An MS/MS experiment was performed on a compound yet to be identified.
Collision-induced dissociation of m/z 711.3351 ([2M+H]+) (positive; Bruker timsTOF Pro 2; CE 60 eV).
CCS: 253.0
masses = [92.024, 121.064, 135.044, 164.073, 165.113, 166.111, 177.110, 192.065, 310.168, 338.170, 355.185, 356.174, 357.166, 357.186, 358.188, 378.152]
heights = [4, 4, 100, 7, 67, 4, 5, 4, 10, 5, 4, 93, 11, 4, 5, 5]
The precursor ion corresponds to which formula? C36H43N10O6+. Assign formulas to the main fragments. 356.174 C18H22N5O3+; 310.168 C17H20N5O+; 192.065 C10H10NO3+; 135.044 C8H7O2+; 92.024 C4H2N3+. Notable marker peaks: 135.044 = methylenedioxybenzyl or methoxybenzoyl. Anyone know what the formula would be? C18H21N5O3. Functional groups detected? amide, methoxy, benzene ring. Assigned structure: COc1cccc(C(=O)NCC(=O)N2CCn3c(nnc3C3CC3)C2)c1.
